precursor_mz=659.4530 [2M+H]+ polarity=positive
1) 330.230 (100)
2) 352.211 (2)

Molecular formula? C18H27N5O
Key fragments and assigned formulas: 330.230 C18H28N5O+
MS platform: Bruker timsTOF Pro 2
Which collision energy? 20 eV
Collision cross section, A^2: 250.6
